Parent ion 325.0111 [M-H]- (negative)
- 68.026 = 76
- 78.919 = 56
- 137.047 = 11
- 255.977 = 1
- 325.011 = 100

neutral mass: 326.0179
formula: C12H12BrFN4O
fragments: 137.047 C5H5N4O-, 78.919 Br-, 68.026 C2H2N3-
smiles: Cc1c(Br)cc(F)cc1C(=O)NCCn1ccnn1
instrument: Bruker timsTOF Pro 2
collision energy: 20/40/60 eV combined
ccs: 163.2
